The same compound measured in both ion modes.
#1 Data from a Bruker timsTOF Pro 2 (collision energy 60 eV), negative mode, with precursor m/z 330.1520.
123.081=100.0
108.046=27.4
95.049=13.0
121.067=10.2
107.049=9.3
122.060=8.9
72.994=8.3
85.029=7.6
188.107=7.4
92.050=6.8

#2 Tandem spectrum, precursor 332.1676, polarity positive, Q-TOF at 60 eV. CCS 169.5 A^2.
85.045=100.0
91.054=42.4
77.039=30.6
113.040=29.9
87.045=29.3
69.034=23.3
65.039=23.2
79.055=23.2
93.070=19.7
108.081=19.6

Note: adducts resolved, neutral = 331.1593 from 330.1520 as [M-H]-; 331.1603 from 332.1676 as [M+H]+.
- Which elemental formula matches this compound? C16H23F2NO4
- Give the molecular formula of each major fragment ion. from the [M-H]- precursor, 123.081 C8H11O-; 122.060 C7H8NO-; 108.046 C6H6NO-; 107.049 C7H7O-; 95.049 C6H7O-
- Identify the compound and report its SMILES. CC(F)(F)C1(C(=O)N2CCC(C3CCC(C(=O)O)O3)CC2)CC1
